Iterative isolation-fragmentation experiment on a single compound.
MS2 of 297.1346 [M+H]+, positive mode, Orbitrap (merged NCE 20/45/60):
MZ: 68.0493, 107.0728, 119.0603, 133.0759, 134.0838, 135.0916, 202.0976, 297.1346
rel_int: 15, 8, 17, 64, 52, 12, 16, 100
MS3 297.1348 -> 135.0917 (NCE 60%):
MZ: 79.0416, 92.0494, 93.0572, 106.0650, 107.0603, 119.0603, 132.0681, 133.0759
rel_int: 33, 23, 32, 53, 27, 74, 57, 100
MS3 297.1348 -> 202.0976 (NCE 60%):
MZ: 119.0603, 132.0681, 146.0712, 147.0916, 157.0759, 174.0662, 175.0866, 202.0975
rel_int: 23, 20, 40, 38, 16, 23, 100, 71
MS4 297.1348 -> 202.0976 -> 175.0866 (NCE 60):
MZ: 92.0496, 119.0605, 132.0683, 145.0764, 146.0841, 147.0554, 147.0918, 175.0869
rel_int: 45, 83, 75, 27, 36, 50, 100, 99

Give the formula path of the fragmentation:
C16H17N4O2+ -(C8H6N2O2)-> C8H11N2+
C16H17N4O2+ -(C5H5NO)-> C11H12N3O+ -(CHN)-> C10H11N2O+
Q: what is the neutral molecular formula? C16H16N4O2. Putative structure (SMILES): O=C(c1cc(=O)[nH]c(C2CC2)n1)N1CCCc2ncccc21.
